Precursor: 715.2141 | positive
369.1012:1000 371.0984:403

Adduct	[2M+Na]+
Neutral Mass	346.1118
Formula	C15H23ClN2O3S
Instrument	Bruker timsTOF Pro 2
Collision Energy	20 eV
Ccs	250.1
